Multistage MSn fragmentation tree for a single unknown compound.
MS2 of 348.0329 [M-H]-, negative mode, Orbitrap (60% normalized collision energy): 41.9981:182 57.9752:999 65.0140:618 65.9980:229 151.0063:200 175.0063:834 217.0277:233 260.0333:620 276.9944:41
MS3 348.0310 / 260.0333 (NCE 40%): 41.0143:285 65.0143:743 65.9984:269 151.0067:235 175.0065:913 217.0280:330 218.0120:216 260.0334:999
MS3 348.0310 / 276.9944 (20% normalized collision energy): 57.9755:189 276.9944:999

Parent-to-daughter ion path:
C14H11ClN5O2S-, minus C3H5NO gives C11H6ClN4OS-
1. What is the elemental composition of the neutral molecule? C14H12ClN5O2S
2. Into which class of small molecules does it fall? Azoles / Pyrazoles
3. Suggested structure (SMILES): CC(Sc1nc2c(cnn2-c2cccc(Cl)c2)c(=O)[nH]1)C(N)=O
4. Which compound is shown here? HS38
